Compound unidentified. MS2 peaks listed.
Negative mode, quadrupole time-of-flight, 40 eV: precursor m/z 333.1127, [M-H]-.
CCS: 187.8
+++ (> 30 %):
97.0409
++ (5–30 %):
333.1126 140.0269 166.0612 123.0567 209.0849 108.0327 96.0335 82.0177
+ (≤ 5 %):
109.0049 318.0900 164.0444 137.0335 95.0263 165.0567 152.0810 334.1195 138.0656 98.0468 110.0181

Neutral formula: C16H19ClN4O2. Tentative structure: Cc1c(Cl)cccc1N1CCN(C(=O)c2c[nH]c(=O)n2C)CC1.
